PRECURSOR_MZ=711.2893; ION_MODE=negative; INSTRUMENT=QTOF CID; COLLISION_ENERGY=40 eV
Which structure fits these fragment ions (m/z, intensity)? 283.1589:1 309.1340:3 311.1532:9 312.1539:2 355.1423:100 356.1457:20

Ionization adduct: [2M-H]-. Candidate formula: C18H20N4O4. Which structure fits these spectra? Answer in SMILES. Cn1cc(C(=O)Nc2cccc(C(=O)N3CCCCC3C(=O)O)c2)cn1.
